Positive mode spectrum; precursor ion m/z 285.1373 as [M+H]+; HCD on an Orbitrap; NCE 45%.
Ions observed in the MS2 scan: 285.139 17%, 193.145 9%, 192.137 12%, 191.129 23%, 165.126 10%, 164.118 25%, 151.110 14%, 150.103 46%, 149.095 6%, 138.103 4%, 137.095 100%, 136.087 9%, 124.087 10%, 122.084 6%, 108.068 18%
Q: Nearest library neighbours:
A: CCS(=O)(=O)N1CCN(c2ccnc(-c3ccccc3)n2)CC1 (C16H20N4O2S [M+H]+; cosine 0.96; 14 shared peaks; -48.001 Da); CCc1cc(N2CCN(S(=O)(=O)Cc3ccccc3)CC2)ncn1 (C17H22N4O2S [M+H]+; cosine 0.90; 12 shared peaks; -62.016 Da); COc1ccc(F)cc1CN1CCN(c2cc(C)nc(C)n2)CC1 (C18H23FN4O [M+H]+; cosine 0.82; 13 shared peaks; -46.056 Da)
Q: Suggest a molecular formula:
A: C12H20N4O2S
Q: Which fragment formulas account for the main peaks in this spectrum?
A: 191.129 C10H15N4+; 164.118 C9H14N3+; 150.103 C8H12N3+; 137.095 C7H11N3+; 108.068 C6H8N2+
Q: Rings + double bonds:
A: 5
Q: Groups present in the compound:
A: sulfonamide; piperazine; pyrimidine
Q: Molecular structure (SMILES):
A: CCS(=O)(=O)N1CCN(c2cc(C)nc(C)n2)CC1
